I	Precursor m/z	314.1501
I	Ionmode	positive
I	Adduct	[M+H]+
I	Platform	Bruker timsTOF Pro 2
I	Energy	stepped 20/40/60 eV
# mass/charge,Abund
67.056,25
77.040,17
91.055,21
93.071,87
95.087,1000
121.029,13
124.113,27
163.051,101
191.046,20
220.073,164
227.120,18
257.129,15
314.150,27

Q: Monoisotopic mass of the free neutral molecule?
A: 313.1426
Q: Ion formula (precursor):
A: C17H20N3O3+
Q: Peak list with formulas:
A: 220.073 C10H10N3O3+, 163.051 C8H7N2O2+, 95.087 C7H11+
Q: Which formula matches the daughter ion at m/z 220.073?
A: C10H10N3O3+
Q: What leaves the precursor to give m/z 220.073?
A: C7H10
Q: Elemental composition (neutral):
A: C17H19N3O3
Q: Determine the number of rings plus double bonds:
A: 10
Q: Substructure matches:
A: secondary amine, benzene ring
Q: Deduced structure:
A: c1cc2c(cc1-c1noc(CNC3CCCC4CC43)n1)OCO2
